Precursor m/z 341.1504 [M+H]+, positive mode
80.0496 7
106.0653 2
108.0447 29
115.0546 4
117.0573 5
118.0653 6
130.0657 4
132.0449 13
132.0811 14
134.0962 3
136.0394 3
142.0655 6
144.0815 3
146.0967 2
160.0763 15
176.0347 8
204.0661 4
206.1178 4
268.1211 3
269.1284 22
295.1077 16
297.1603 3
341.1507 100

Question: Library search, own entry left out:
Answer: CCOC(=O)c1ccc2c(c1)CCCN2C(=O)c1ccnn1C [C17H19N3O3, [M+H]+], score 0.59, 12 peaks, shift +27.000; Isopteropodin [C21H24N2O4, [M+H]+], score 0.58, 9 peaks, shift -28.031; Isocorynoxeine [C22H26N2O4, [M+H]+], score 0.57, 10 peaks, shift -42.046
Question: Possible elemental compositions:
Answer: C19H20N2O4 (+2.4 ppm), C9H18F2N8O4 (+3.6 ppm), C19H21ClN4 (-6.9 ppm); 62 CHNOPSFCl formulas within 10 ppm
Question: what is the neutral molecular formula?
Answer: C19H20N2O4
Question: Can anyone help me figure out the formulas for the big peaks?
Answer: 295.1077 C17H15N2O3+; 269.1284 C16H17N2O2+; 160.0763 C10H10NO+; 132.0811 C9H10N+; 108.0447 C6H6NO+
Question: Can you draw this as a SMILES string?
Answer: CCOC(=O)c1ccc2c(c1)CCCN2C(=O)c1cc(C2CC2)no1
Question: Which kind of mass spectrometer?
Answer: Bruker timsTOF Pro 2
Question: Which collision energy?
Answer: 20/40/60 eV combined
Question: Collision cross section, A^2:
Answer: 185.3
